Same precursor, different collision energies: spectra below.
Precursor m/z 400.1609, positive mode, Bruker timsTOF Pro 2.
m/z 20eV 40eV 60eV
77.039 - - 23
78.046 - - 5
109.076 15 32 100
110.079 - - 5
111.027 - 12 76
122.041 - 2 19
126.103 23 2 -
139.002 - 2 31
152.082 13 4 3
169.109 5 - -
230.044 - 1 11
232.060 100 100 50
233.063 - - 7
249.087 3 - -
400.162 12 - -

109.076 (C6H9N2+) becomes the base peak at high energy, while 232.060 (C13H11FNS+) holds that role at low energy.
- Ionized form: [M+H]+
- Composition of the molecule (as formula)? C20H22FN5OS
- Identify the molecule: 3-[2-(4-fluorophenyl)-4,5,6,7-tetrahydro-1,3-benzothiazol-7-yl]-1-[1-(1-methyl-1H-imidazol-2-yl)ethyl]urea
- Suggested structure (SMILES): C(=O)(NC(C)c1nccn1C)NC1CCCc2nc(-c3ccc(F)cc3)sc21
